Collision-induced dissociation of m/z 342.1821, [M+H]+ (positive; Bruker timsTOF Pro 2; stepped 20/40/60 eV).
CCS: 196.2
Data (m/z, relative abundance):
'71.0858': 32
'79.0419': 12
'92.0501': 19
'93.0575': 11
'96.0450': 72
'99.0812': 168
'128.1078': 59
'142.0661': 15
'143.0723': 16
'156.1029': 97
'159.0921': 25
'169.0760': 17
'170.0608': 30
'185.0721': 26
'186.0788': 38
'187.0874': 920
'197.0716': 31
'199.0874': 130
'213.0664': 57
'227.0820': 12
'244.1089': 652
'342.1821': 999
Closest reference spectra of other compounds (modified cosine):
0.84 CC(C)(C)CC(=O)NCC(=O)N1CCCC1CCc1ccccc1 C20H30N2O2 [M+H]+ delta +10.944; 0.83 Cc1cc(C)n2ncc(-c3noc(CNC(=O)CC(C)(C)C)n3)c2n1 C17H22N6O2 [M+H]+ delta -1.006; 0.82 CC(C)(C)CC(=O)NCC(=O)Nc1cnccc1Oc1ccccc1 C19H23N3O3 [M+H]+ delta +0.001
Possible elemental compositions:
C12H29ClN5O2P (+0.2 ppm), C16H30ClF2NS (-2.1 ppm), C19H23N3O3 (+2.6 ppm), C13H28ClN3O5 (+9.0 ppm), C12H28N3O6P (+9.5 ppm); 41 CHNOPSFCl formulas within 10 ppm
Identify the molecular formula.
C19H23N3O3
Precursor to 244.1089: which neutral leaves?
C6H10O
Report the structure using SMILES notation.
C(=O)(CC(C)(C)C)NCC(=O)Nc1cccc(Oc2ccncc2)c1
